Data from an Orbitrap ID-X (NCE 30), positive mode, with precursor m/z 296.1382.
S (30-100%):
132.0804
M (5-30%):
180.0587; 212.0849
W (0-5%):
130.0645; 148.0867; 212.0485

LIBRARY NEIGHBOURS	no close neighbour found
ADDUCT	[M+H]+
NEUTRAL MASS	295.1321
CANDIDATE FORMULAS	C12H17F4N3O (+0.5 ppm), C10H22FN5S2 (+2.9 ppm), C17H17N3O2 (-3.9 ppm), C10H22N3O5P (+4.1 ppm), C15H16F3N3 (+4.4 ppm); 13 CHNOPSFCl formulas within 5 ppm
FORMULA	C17H17N3O2
FRAGMENTS	132.0804 C9H10N+
